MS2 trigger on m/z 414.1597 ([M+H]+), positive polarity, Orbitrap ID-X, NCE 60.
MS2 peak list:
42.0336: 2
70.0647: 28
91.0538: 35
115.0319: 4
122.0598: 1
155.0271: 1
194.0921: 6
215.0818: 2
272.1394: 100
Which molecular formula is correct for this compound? C20H23N5O3S. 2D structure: Cc1csc(NC(=O)CN2CCC3(CC2)NC(=O)N(Cc2ccccc2)C3=O)n1.
